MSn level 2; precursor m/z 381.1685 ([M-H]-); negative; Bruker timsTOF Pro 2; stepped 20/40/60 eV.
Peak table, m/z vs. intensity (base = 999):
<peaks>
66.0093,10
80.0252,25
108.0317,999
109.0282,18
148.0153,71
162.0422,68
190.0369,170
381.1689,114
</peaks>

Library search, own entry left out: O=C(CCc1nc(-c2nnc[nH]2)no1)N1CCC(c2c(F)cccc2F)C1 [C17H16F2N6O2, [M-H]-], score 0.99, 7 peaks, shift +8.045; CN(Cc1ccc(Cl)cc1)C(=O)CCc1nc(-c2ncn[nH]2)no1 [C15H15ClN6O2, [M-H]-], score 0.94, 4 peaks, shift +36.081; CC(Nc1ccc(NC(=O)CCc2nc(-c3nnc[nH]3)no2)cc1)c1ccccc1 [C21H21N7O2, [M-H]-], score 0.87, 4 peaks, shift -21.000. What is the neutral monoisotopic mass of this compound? 382.1753. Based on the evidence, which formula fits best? C19H22N6O3. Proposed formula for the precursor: C19H21N6O3-. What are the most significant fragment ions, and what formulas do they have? 190.0369 C7H4N5O2-; 162.0422 C6H4N5O-; 108.0317 C3H2N5-. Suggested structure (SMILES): COc1cccc(C2CCN(C(=O)CCc3nc(-c4nnc[nH]4)no3)CC2)c1.
